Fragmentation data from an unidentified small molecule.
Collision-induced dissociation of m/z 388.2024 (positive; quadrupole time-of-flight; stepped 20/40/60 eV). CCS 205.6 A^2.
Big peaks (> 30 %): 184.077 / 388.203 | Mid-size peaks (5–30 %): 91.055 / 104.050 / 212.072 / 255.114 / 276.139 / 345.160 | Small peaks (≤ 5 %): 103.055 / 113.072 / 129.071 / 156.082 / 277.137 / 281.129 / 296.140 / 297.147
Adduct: [M+H]+
Formula: C24H25N3O2
Smiles: C1CC1c1oc(-c2ccccc2)nc1C(=O)N1CCN(Cc2ccccc2)CC1
